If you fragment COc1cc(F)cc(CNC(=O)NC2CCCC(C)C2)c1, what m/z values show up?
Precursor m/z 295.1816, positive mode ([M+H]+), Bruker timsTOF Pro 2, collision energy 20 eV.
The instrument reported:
97.1016 (rel. int. 10) "C7H13+", 114.1282 (rel. int. 28) "C7H16N+", 139.0559 (rel. int. 48) "C8H8FO+", 156.0823 (rel. int. 18) "C8H11FNO+", 199.0883 (rel. int. 28) "C9H12FN2O2+", 295.1820 (rel. int. 100) "C16H24FN2O2+"
